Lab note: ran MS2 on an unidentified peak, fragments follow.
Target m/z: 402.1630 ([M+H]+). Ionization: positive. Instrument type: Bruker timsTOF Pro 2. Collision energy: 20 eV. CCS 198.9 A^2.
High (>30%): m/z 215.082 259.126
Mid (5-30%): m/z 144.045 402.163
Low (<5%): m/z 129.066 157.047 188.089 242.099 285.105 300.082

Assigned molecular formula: C21H21F2N3O3
Substructures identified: amide, benzene ring, indole
Connectivity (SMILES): c1ccc2[nH]cc(C(=O)NCCC(=O)N(C)Cc3ccc(OC(F)F)cc3)c2c1
